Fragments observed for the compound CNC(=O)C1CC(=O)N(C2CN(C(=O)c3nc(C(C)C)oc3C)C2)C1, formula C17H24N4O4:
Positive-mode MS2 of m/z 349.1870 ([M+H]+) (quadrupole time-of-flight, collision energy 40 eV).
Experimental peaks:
<pre>
82.0654,0.096 (C5H8N+)
96.0816,0.081 (C6H10N+)
114.0559,0.026 (C5H8NO2+)
122.0610,0.029 (C7H8NO+)
124.0764,0.076 (C7H10NO+)
126.0559,0.257 (C6H8NO2+)
140.0711,0.038 (C7H10NO2+)
152.0716,1.000 (C8H10NO2+)
155.0827,0.034 (C7H11N2O2+)
181.0976,0.114 (C9H13N2O2+)
199.1085,0.091
207.1126,0.039 (C11H15N2O2+)
</pre>
CCS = 180.1
